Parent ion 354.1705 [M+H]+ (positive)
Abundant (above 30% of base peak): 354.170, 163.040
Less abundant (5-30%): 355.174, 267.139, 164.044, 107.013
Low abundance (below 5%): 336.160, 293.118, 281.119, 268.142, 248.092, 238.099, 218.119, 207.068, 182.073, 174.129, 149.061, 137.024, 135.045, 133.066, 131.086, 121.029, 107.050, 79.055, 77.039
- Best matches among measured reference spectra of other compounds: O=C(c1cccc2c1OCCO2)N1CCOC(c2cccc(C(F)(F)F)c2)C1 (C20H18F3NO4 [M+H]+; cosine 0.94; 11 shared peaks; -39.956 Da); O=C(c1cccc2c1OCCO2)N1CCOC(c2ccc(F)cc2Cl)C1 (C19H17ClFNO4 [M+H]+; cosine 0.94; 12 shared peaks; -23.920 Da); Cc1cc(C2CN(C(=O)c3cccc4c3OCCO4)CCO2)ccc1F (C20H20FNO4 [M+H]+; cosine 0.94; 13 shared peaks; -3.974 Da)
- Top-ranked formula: C21H23NO4
- Which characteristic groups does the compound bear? amide; benzene ring; morpholine
- What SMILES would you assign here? CCc1ccc(C2CN(C(=O)c3cccc4c3OCCO4)CCO2)cc1
- MS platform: Bruker timsTOF Pro 2
- Energy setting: stepped 20/40/60 eV
- CCS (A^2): 188.1
